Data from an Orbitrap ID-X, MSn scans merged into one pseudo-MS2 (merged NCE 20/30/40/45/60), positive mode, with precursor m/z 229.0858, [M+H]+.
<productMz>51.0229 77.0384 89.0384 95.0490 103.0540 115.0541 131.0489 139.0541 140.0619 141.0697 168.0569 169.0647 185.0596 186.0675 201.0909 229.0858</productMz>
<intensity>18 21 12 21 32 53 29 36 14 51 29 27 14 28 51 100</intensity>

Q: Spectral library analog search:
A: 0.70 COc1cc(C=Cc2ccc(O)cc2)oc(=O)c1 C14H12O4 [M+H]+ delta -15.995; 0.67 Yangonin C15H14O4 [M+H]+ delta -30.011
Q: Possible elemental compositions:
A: C14H12O3 (-0.5 ppm), C5H14FN4O3P (-1.0 ppm), C9H13ClN4O (+3.2 ppm), C7H18ClN2O2P (-4.0 ppm); 11 CHNOPSFCl formulas within 5 ppm
Q: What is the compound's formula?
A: C14H12O3
Q: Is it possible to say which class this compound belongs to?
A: Kavalactones
Q: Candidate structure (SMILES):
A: COc1cc(C=Cc2ccccc2)oc(=O)c1
Q: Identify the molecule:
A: Desmethoxyyangonin
Q: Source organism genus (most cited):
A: Piper
